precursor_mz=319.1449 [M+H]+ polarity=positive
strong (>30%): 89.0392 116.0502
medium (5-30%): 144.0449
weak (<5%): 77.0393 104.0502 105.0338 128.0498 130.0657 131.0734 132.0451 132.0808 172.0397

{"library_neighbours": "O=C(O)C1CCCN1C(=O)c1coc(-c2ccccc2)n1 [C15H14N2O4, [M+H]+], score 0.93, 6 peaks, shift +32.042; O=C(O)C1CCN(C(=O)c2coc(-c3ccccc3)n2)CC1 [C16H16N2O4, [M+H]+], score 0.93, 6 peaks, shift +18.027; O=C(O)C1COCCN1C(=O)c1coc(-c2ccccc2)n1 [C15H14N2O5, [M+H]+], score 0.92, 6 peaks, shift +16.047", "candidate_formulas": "C20H18N2O2 (+2.5 ppm), C19H23ClO2 (-3.3 ppm), C12H25F2O5P (-9.9 ppm); 44 CHNOPSFCl formulas within 10 ppm", "formula": "C20H18N2O2", "precursor_ion": "C20H19N2O2+", "fragments": "144.0449 C9H6NO+, 128.0498 C9H6N+, 116.0502 C8H6N+, 89.0392 C7H5+, 77.0393 C6H5+", "rdbe": "13", "smiles": "CC1CCc2ccccc2N1C(=O)c1coc(-c2ccccc2)n1", "instrument": "Bruker timsTOF Pro 2", "collision_energy": "60 eV", "ccs": "176.3"}
